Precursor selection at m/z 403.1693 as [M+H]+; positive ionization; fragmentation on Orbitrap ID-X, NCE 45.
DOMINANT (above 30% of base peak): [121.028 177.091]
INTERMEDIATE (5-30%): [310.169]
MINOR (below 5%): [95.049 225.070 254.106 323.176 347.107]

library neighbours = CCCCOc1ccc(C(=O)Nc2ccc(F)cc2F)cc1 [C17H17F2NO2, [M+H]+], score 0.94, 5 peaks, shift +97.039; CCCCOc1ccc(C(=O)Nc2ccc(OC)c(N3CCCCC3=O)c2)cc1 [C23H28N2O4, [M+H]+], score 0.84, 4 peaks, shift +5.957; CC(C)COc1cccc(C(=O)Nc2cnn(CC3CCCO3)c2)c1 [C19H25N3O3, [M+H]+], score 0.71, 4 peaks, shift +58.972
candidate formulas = C17H29ClF2O6 (-0.1 ppm), C21H26N2O4S (+1.7 ppm), C11H24F2N8O4S (+2.7 ppm), C15H27N6O3PS (+4.3 ppm), C19H23FN6OS (-4.4 ppm); 66 CHNOPSFCl formulas within 5 ppm
formula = C21H26N2O4S
fragments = 310.169 C19H22N2O2+; 177.091 C11H13O2+; 121.028 C7H5O2+; 95.049 C6H7O+
smiles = CCCCOc1ccc(C(=O)Nc2ccc(N3CCCCS3(=O)=O)cc2)cc1
